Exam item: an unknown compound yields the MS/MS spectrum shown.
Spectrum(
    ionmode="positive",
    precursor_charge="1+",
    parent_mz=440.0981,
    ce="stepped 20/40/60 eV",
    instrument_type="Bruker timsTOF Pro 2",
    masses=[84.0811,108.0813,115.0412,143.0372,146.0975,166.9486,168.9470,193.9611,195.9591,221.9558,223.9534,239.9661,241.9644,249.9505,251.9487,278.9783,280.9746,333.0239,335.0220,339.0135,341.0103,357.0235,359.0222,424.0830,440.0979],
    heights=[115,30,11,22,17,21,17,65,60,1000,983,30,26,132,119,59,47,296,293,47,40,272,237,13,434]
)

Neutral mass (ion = [M+H]+): 440.0981 - 1.0073 = 439.0908 Da.
The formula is C22H22BrN3O2 (+2.9 ppm, RDBE 13).
Which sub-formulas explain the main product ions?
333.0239 C15H14BrN2O2+, loss of C7H9N
278.9783 C11H8BrN2O2+, loss of C11H15N
249.9505 C10H5BrNO2+, loss of C12H18N2
221.9558 C9H5BrNO+, loss of C13H18N2O
193.9611 C8H5BrN+, loss of C14H18N2O2
108.0813 C7H10N+, loss of C15H13BrN2O2
84.0811 C5H10N+, loss of C17H13BrN2O2; tetrahydropyridinium (piperidine type)
These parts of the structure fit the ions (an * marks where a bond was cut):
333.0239 *C1CCN(C(=O)c2cc(=O)c3cc(Br)ccc3[nH]2)CC1
249.9505 *C(=O)c1cc(=O)c2cc(Br)ccc2[nH]1
221.9558 *c1cc(=O)c2cc(Br)ccc2[nH]1
108.0813 *Nc1cccc(C)c1
All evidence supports C22H22BrN3O2 with the connectivity c1(C)cccc(NC2CCN(C(=O)c3cc(=O)c4cc(Br)ccc4[nH]3)CC2)c1.
